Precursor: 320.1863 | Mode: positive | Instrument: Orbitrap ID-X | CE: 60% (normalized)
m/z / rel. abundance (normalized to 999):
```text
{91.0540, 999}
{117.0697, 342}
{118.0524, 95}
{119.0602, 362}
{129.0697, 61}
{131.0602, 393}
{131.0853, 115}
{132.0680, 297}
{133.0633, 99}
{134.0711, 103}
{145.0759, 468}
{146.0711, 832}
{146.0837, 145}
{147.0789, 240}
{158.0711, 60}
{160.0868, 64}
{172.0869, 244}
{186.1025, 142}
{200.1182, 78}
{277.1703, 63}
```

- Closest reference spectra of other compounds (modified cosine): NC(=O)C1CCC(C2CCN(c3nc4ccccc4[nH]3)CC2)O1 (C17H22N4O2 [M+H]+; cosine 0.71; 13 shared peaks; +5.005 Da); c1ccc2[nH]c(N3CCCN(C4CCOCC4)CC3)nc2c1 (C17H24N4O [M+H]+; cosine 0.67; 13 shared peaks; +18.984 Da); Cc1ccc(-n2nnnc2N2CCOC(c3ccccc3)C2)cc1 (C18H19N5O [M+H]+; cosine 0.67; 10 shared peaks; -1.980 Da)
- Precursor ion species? [M+H]+
- MolecularFormula: C19H21N5
- Sum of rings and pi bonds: 12
- Common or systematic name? 4-benzyl-1-(1-phenyltetrazol-5-yl)piperidine
- Enter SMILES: c1ccc(CC2CCN(c3nnnn3-c3ccccc3)CC2)cc1
